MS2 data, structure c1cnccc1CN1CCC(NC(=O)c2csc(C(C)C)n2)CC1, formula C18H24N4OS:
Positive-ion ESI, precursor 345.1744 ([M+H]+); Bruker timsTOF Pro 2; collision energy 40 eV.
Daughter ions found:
strong (>30%): 175.1240 [C11H15N2+]
medium (5-30%): 80.0498 [C5H6N+] 92.0501 [C6H6N+] 121.0766 [C7H9N2+] 154.0329 [C7H8NOS+] 223.0907 [C11H15N2OS+]
weak (<5%): 82.0654 [C5H8N+] 96.0812 [C6H10N+] 107.0606 [C6H7N2+] 119.0609 [C7H7N2+] 146.0970 [C10H12N+] 153.0492 [C7H9N2S+] 173.1074 [C11H13N2+]
Ion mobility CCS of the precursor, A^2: 188.8
